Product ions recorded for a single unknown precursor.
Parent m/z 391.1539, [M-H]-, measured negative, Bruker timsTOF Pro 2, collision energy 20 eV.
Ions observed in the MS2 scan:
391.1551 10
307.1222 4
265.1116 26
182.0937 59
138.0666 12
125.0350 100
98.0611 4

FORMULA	C19H25ClN4O3
SMILES	Cc1noc(C2CN(C(=O)NC(c3ccccc3Cl)C(C)C)CC(C)O2)n1
